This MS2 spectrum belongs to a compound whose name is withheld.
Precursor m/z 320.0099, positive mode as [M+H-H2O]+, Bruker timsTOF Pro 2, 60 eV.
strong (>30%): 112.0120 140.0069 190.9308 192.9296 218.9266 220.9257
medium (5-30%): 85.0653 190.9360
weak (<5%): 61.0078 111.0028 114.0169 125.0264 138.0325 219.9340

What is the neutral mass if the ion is [M+H-H2O]+? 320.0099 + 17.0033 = 337.0132 Da.
Allowing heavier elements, C12H14BrF2NO3 fits at +2.0 ppm (RDBE 5).
Assigned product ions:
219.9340 C7H3BrF2O+, loss of C5H10NO
218.9266 C7H2BrF2O+, loss of C5H11NO
190.9308 C6H2BrF2+, loss of C6H11NO2
140.0069 C7H2F2O+, loss of C5H11BrNO
112.0120 C6H2F2+, loss of C6H11BrNO2
85.0653 C5H9O+, loss of C7H4BrF2NO
Portions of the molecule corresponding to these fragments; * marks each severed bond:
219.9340 *C(=O)c1c(F)cc(Br)cc1F
218.9266 *C(=O)c1c(F)cc(Br)cc1F
190.9308 *c1c(F)cc(Br)cc1F
140.0069 *C(=O)c1c(F)cc(*)cc1F
Identified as COCC(C)(O)CNC(=O)c1c(F)cc(Br)cc1F (molecular formula C12H14BrF2NO3).
